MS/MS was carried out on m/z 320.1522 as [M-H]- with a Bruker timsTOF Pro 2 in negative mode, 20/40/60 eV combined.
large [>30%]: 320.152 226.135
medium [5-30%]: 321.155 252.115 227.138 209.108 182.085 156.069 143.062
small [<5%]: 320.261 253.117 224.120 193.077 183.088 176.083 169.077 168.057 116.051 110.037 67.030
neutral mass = 321.1590
precursor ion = C18H18N5O-
fragments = 252.115 C15H14N3O-; 226.135 C14H16N3-; 209.108 C14H13N2-; 182.085 C12H10N2-; 156.069 C10H8N2-; 143.062 C9H7N2-; 116.051 C8H6N-; 110.037 C4H4N3O-
formula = C18H19N5O
groups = amide, benzene ring, piperidine, imidazole, pyrazole
smiles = C1CCC(c2nc(-c3ccccc3)c[nH]2)N(C(=O)c2cn[nH]c2)C1
